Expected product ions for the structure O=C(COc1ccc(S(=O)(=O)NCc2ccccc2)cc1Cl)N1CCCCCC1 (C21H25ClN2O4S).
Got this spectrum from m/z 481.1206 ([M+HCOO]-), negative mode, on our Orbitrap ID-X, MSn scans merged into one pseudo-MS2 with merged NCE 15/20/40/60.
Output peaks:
(63.962, 5.7)[O2S-] (64.970, 100.0)[HO2S-] (125.988, 17.5)[C6H3ClO-] (126.996, 26.1)[C6H4ClO-] (141.983, 14.3) (168.012, 48.2)[C7H6NO2S-] (189.949, 10.5)[C6H3ClO3S-] (230.037, 7.0) (231.045, 16.9) (435.115, 62.9)[C21H24ClN2O4S-]
